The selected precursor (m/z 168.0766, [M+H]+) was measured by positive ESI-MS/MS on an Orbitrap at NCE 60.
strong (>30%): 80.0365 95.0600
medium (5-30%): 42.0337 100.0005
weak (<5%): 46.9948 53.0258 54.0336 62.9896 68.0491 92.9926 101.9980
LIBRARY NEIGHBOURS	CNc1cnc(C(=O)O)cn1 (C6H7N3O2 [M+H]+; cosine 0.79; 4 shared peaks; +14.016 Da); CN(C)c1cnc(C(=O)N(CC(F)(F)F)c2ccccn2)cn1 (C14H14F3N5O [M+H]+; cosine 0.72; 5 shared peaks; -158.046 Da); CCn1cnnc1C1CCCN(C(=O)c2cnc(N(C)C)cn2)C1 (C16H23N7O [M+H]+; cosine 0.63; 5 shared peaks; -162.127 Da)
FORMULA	C7H9N3O2
FRAGMENTS	80.0365 C4H4N2+, 42.0337 C2H4N+
GROUPS	carboxylic acid
NAME	5-(dimethylamino)pyrazine-2-carboxylic acid
SMILES	CN(C)c1cnc(C(=O)O)cn1
